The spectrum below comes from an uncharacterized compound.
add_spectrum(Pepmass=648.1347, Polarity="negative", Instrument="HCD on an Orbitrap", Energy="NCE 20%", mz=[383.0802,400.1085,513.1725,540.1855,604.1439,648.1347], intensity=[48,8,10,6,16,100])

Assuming [M-H]-, what neutral mass results? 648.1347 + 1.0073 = 649.1420 Da.
Formula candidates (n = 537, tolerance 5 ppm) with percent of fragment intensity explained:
C24H30F2N5O10PS +0.1 ppm, 100%
C26H27F3N9O2PS2 +0.1 ppm, 100%
C28H25FN9O5PS -0.2 ppm, 100%
C28H30F6N3O2PS2 -0.2 ppm, 100%
C31H25F2N5O7S -3.5 ppm, 100%
Tied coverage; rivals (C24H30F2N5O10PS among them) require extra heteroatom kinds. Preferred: C31H25F2N5O7S, -3.5 ppm, RDBE 21.
The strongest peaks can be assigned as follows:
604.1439 C30H24F2N5O5S-, loss of carbon dioxide (CO2)
400.1085 C18H18N5O4S-, loss of C13H6F2O3
Assign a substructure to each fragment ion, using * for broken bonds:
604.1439 *c1cc(Nc2c(S(=O)(=O)NC3CC3)cnc3cc(-c4cnc(OC)nc4OC)ccc23)cc(Oc2cc(F)cc(F)c2)c1
400.1085 *Nc1c(S(=O)(=O)NC2CC2)cnc2cc(-c3cnc(OC)nc3OC)ccc12
ID: COc1ncc(-c2ccc3c(Nc4cc(Oc5cc(F)cc(F)c5)cc(C(=O)O)c4)c(S(=O)(=O)NC4CC4)cnc3c2)c(OC)n1  FORMULA: C31H25F2N5O7S
